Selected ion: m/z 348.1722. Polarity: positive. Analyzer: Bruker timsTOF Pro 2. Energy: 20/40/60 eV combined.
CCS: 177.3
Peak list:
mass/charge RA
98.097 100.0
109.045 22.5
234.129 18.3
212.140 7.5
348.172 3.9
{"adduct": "[M+H]+", "formula": "C18H22FN3O3", "groups": "amide, methoxy, benzene ring, aryl fluoride", "smiles": "C1CCCC(c2noc(COC)n2)N(C(=O)Cc2ccccc2F)C1"}
